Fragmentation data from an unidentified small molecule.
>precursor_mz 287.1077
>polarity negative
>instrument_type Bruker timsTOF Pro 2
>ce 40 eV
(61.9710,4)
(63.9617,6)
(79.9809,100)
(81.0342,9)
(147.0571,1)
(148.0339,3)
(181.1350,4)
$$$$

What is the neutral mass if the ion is [M-H]-? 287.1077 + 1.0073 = 288.1150 Da.
10 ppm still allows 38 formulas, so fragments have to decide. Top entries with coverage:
C11H18FN4O2P -0.6 ppm, 95%
C9H21FN2O5S -1.9 ppm, 90%
C12H20N2O4S +2.1 ppm, 100%
C7H21ClN6O2S +5.0 ppm, 90%
C13H21O5P +8.0 ppm, 87%
m/z 63.9617 cannot arise from C11H18FN4O2P, but from C12H20N2O4S it is readily O2S-.
Fragment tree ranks C12H20N2O4S first (+2.1 ppm, RDBE 4).
Fragment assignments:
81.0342 C5H5O-, loss of C7H14N2O3S
79.9809 H2NO2S-, loss of C12H17NO2
63.9617 O2S-, loss of C12H19N2O2
61.9710 NOS-, loss of C12H19NO3
Which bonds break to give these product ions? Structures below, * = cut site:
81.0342 *c1cc(*)c(C)o1
79.9809 *S(N)(=O)=O
Output: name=N-(3,3-dimethylbutan-2-yl)-5-methyl-4-sulfamoylfuran-2-carboxamide; formula=C12H20N2O4S; smiles=Cc1oc(C(=O)NC(C)C(C)(C)C)cc1S(N)(=O)=O
